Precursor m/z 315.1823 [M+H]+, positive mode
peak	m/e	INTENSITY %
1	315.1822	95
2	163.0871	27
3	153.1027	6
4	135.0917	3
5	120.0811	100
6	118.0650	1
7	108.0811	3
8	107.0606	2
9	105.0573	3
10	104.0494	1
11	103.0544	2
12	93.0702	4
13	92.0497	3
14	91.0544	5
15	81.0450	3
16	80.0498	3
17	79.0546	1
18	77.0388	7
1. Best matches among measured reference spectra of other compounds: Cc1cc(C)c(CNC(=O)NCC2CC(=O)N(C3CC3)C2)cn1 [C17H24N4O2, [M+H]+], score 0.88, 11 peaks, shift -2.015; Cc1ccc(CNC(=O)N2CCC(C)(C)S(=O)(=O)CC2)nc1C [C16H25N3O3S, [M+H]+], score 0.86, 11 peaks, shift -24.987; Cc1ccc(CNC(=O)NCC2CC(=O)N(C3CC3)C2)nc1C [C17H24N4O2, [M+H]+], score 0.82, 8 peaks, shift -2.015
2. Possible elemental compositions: C12H25F3N4S (-0.6 ppm), C17H22N4O2 (+2.4 ppm), C16H27ClN2O2 (-3.4 ppm), C13H28ClFN2O3 (-7.1 ppm), C11H27ClN4O4 (+9.4 ppm); 28 CHNOPSFCl formulas within 10 ppm
3. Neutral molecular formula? C17H22N4O2
4. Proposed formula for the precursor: C17H23N4O2+
5. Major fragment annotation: 163.0871 C9H11N2O+, 153.1027 C8H13N2O+, 135.0917 C8H11N2+, 120.0811 C8H10N+, 105.0573 C7H7N+, 91.0544 C7H7+, 77.0388 C6H5+
6. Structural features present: amide; pyridine; pyrazole
7. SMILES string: Cc1cc(C)c(CNC(=O)C2CCCOC2c2cn[nH]c2)cn1
8. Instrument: Bruker timsTOF Pro 2
9. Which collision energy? 20/40/60 eV combined
10. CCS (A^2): 171.2
